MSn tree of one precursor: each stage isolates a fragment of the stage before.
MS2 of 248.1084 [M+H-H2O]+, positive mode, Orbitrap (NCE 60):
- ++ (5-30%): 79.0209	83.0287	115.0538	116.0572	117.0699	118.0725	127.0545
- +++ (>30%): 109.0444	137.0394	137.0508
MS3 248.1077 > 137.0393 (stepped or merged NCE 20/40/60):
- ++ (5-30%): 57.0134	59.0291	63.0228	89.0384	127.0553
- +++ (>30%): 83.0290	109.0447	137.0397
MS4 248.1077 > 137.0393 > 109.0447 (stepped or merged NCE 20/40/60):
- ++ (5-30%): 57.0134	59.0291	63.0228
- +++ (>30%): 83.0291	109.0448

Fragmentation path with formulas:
C14H15FNO2+ -(C6H9NO)-> C8H6FO+ -(CO)-> C7H6F+
- Neutral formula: C14H16FNO3
- Which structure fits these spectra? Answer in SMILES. Cc1cc(C(=O)N2CCCC(C(=O)O)C2)ccc1F
